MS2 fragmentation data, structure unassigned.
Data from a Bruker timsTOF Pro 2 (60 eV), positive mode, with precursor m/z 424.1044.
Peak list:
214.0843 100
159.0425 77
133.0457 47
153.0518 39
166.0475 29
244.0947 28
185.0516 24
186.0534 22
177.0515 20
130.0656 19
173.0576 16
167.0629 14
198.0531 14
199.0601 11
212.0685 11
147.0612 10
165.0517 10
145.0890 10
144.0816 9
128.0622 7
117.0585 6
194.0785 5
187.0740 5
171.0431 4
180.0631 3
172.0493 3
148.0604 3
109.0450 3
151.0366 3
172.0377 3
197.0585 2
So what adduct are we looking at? [M+H]+. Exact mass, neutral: 423.0961. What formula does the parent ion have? C20H18ClF3N3O2+. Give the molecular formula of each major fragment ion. 244.0947 C12H13F3NO+, 214.0843 C11H11F3N+, 186.0534 C9H7F3N+, 177.0515 C11H7F2+, 159.0425 C8H6F3+. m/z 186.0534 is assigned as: C9H7F3N+. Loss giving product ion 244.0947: C8H5ClN2O. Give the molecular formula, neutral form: C20H17ClF3N3O2. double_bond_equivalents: 12. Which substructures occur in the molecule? tertiary amine, benzene ring, morpholine, trifluoromethyl, aryl chloride. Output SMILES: FC(F)(F)c1ccc(C2CN(Cc3nc(-c4cccc(Cl)c4)no3)CCO2)cc1.
